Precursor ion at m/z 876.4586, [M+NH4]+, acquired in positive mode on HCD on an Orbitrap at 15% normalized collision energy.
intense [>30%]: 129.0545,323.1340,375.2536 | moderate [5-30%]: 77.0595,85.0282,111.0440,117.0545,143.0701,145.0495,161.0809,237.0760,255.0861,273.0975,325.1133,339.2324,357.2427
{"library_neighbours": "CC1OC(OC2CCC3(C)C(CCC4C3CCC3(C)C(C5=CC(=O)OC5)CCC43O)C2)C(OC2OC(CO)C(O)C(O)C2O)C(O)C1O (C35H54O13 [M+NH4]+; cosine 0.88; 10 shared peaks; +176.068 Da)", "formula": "C42H66O18", "rdbe": "10", "groups": "lactone, alcohol, methoxy, glycoside, steroid-type tetracycle", "smiles": "COC1C(O)C(OC2CCC3(C)C(CCC4C3CCC3(C)C(C5=CC(=O)OC5)CCC43O)C2)OC(C)C1OC1OC(COC2OC(CO)C(O)C(O)C2O)C(O)C(O)C1O", "name": "Thevetin B"}
